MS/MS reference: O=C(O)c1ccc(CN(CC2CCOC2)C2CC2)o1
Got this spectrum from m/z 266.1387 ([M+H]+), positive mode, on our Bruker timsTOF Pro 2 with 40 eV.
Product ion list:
0-5%: 69.0344, 81.0338
30-100%: 79.0182, 97.0292, 125.0242
CCS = 157.3
